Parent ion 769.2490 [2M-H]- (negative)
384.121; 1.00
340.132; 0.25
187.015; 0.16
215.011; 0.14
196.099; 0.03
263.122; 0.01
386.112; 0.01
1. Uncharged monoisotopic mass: 385.1272
2. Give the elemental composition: C17H21F2N3O3S
3. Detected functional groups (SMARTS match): carboxylic acid; amide; thiophene; pyrazole
4. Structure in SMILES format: Cn1nc(C(F)F)c2cc(C(=O)NC(CC3CCCCC3)C(=O)O)sc21
5. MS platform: Bruker timsTOF Pro 2
6. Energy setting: 20/40/60 eV combined
7. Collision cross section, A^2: 273.3
